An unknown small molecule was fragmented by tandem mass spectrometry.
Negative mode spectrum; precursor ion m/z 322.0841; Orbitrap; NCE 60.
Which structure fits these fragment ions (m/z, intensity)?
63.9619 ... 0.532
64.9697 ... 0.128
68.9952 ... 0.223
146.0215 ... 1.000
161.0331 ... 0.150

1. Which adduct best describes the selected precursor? [M-H]-
2. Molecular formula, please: C12H16F3N3O2S
3. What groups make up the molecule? tertiary amine; sulfonamide; pyridine; piperidine; trifluoromethyl
4. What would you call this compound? N-(1-methylpiperidin-4-yl)-2-(trifluoromethyl)pyridine-3-sulfonamide
5. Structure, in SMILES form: CN1CCC(NS(=O)(=O)c2cccnc2C(F)(F)F)CC1
